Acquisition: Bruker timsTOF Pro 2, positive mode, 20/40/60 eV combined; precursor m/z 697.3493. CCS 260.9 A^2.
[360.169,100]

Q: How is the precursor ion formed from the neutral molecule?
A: [2M+Na]+
Q: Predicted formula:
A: C20H23N3O2
Q: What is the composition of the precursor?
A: C40H46N6NaO4+
Q: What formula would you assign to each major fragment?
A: 360.169 C20H23N3NaO2+
